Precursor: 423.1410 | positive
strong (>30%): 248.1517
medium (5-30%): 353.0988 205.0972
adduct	[M+H]+
formula	C20H26N2O4S2
precursor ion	C20H27N2O4S2+
fragments	353.0988 C16H21N2O3S2+, 205.0972 C11H13N2O2+
smiles	CCCN1C(=O)C(C)(C)COc2ccc(NS(=O)(=O)c3ccc(CC)s3)cc21
instrument	Orbitrap ID-X
collision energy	20% (normalized)
